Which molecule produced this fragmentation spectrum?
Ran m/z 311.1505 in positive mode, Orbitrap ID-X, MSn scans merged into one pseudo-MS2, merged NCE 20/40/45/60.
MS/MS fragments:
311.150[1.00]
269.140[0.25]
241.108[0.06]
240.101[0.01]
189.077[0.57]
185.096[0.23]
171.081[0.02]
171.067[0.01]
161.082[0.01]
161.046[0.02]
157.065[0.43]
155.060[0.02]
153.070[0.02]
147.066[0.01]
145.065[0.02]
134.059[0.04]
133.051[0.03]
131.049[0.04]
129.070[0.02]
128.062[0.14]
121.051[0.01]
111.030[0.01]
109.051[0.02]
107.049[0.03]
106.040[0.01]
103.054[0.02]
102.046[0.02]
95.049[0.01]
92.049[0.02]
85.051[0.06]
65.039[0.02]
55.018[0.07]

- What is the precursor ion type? [M+H]+
- So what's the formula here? C17H18N4O2
- Report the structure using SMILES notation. N1C2=C(C(=O)CCC2)C(c2ccc(OCC)cc2)n2ncnc21
- Any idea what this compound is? 9-(4-ethoxyphenyl)-5,6,7,9-tetrahydro[1,2,4]triazolo[5,1-b]quinazolin-8(4H)-one
